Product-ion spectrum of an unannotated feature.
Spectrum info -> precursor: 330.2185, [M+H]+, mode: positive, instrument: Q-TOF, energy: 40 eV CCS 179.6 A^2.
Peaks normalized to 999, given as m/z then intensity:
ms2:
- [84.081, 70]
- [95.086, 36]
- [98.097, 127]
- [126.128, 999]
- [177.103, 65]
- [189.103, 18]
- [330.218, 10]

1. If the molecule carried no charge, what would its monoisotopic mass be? 329.2103
2. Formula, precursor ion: C19H28N3O2+
3. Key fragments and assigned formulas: 177.103 C10H13N2O+; 126.128 C8H16N+; 98.097 C6H12N+; 95.086 C7H11+; 84.081 C5H10N+
4. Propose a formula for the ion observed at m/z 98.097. C6H12N+
5. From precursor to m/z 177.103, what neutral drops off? C9H15NO
6. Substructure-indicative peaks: 84.081 = tetrahydropyridinium (piperidine type)
7. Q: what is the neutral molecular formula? C19H27N3O2
8. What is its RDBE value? 8
9. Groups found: amide; lactam; tertiary amine; benzene ring; piperidine
10. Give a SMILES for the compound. CCC1CCCCN1CC(=O)Nc1cccc(N2CCCC2=O)c1
